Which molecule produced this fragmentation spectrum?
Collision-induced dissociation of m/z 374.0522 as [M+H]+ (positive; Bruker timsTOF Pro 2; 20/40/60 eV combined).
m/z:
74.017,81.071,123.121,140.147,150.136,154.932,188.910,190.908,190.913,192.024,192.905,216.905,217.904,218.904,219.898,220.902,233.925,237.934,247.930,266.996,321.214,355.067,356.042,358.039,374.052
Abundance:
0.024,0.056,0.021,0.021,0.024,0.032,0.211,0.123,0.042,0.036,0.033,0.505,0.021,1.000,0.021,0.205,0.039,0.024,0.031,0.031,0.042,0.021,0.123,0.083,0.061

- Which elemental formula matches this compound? C16H21BrClNO2
- Which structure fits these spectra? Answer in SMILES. O=C(NCC1(CCO)CCCCC1)c1ccc(Br)cc1Cl
- Compound: 4-bromo-2-chloro-N-{[1-(2-hydroxyethyl)cyclohexyl]methyl}benzamide
